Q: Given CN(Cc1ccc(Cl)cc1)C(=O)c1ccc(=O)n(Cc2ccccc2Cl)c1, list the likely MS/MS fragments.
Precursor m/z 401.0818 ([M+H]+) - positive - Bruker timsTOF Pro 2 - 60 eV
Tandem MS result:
89.040:95[C7H5+] 99.001:60 125.016:999[C7H6Cl+]
Collision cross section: 188.2
